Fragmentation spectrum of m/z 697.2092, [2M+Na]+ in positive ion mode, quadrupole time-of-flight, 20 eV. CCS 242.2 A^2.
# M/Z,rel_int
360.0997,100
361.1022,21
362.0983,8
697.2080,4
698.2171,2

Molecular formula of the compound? C15H19N3O4S
State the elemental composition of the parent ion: C30H38N6NaO8S2+
